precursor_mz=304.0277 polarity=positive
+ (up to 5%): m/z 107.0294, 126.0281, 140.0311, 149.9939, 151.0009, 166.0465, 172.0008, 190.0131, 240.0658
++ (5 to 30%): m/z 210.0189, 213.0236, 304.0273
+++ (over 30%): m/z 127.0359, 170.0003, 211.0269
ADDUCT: [M+H]+
NEUTRAL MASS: 303.0199
CANDIDATE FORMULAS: C13H7FN3O3P (-1.6 ppm), C12H11F2NO2S2 (+1.6 ppm), C7H6F5N5OS (-3.0 ppm), C14H6FNO6 (+8.3 ppm); 59 CHNOPSFCl formulas within 10 ppm
FORMULA: C12H11F2NO2S2
FRAGMENTS: 210.0189 C10H6F2NS+
GROUPS: sulfone; benzene ring; thiazole; aryl fluoride
SMILES: CCS(=O)(=O)Cc1nc(-c2c(F)cccc2F)cs1
NAME: 4-(2,6-difluorophenyl)-2-[(ethanesulfonyl)methyl]-1,3-thiazole
INSTRUMENT: Bruker timsTOF Pro 2
COLLISION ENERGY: 20/40/60 eV combined
CCS: 157.7
